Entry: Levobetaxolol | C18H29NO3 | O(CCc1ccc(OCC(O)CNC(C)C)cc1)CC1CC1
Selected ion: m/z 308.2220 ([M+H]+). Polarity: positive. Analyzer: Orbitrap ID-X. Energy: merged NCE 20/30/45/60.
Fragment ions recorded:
308.2223   100.0 | 55.0540   26.3 | 56.0492   26.3 | 72.0805   21.9 | 74.0598   18.6 | 116.1068   15.9 | 98.0962   11.9 | 121.0646   10.6
